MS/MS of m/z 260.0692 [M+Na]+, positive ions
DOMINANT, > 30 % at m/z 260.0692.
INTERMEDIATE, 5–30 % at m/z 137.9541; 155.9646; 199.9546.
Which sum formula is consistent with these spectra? C12H12FNO3
What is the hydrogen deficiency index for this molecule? 7
Which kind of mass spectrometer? Orbitrap ID-X
Which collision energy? 20% (normalized)
